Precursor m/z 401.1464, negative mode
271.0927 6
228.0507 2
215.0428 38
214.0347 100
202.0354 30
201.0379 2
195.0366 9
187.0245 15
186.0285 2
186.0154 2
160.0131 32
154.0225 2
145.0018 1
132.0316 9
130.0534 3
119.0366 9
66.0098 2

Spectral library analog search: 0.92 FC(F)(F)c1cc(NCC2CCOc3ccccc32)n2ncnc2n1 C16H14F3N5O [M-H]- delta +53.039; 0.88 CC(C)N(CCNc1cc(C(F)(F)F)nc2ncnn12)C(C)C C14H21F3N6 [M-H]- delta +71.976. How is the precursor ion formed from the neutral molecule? [M-H]-. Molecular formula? C18H17F3N8. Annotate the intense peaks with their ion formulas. 214.0347 C7H3F3N5-; 202.0354 C6H3F3N5-; 187.0245 C6H2F3N4-. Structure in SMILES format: FC(F)(F)c1cc(N2CCN(Cc3nc4ccccc4[nH]3)CC2)n2ncnc2n1. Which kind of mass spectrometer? Bruker timsTOF Pro 2. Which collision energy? 60 eV. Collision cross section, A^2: 191.3.
